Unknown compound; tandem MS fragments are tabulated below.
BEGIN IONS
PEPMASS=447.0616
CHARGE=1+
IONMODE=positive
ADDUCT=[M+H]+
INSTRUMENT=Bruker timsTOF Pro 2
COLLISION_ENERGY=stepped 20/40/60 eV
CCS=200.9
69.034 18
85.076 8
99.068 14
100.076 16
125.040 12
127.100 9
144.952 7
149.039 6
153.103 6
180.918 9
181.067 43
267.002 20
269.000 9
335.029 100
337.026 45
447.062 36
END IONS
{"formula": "C18H20ClFN2O4S2", "smiles": "C(CCOc1ccc(F)cc1)C(=O)N1CCN(S(=O)(=O)c2ccc(Cl)s2)CC1", "name": "1-{4-[(5-chlorothiophen-2-yl)sulfonyl]piperazin-1-yl}-4-(4-fluorophenoxy)butan-1-one"}
